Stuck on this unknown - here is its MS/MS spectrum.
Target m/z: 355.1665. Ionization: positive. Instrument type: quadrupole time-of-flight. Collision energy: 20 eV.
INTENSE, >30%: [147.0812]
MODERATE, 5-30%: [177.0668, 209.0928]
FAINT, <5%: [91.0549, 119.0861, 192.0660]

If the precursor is [M+H]+, then M = 355.1665 - 1.0073 = 354.1592 Da.
formula_candidates=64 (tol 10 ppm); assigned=C20H22N2O4; error=+3.6 ppm; rdbe=11
Taking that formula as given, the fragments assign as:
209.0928 C10H13N2O3+, loss of C10H10O
177.0668 C9H9N2O2+, loss of C11H14O2
147.0812 C10H11O+, loss of C10H12N2O3
91.0549 C7H7+, loss of C13H16N2O4; benzyl/tropylium
The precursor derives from methyl 3-[({[(2R,4R)-2-methyl-3,4-dihydro-2H-1-benzopyran-4-yl]carbamoyl}amino)methyl]benzoate (C20H22N2O4), SMILES c12ccccc1C(NC(=O)NCc1cccc(C(=O)OC)c1)CC(C)O2.
